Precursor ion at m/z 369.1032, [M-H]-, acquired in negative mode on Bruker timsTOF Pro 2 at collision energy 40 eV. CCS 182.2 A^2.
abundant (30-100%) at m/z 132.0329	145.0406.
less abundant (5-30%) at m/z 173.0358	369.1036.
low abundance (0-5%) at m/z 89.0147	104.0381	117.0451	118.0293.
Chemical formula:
C18H18N4O3S
Which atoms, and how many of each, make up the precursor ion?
C18H17N4O3S-
Annotate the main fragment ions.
173.0358 C9H5N2O2-, 145.0406 C8H5N2O-, 132.0329 C7H4N2O-
Which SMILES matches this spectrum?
Cc1ccn(CC(=O)N2CCN(C(=O)c3cccs3)CC2)c(=O)c1C#N
